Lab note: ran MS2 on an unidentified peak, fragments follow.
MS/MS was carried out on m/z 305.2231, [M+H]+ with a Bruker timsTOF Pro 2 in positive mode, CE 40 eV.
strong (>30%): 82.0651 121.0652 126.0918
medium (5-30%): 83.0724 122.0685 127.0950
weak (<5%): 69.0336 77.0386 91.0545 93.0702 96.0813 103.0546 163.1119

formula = C18H28N2O2
smiles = c1cc(OC(C)C)ccc1CCNC(=O)CC1CCN(C)C1
